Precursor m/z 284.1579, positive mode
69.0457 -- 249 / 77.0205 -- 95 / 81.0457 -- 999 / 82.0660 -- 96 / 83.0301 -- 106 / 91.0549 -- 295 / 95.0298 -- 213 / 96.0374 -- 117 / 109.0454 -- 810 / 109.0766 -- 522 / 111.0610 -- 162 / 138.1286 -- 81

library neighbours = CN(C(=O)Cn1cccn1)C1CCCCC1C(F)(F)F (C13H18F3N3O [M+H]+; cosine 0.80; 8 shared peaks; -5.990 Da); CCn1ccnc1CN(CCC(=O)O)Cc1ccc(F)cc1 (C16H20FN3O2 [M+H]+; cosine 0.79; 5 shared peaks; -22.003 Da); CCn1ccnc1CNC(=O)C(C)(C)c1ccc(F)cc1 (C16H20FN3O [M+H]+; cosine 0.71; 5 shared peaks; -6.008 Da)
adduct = [M+H]+
formula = C14H19F2N3O
fragments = 138.1286 C9H16N+, 111.0610 C7H8F+, 82.0660 C5H8N+, 77.0205 C3H3F2+, 69.0457 C3H5N2+
groups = amide; piperidine; pyrazole
smiles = c1cnn(C(CC)C(=O)N2CCC3(CC2)CC3(F)F)c1
instrument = Bruker timsTOF Pro 2
collision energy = 60 eV
ccs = 161.7
